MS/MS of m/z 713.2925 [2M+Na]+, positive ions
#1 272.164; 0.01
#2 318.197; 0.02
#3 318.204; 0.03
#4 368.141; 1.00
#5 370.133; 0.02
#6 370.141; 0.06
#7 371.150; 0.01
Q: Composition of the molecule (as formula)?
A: C18H23N3O2S
Q: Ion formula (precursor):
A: C36H46N6NaO4S2+
Q: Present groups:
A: amide; aniline nitrogen; benzene ring; piperazine; thiazole
Q: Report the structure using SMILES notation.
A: Cc1cccc(N2CCN(C(=O)CCn3c(C)csc3=O)CC2)c1
Q: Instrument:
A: Bruker timsTOF Pro 2
Q: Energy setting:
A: 40 eV
Q: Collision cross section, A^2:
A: 268.9
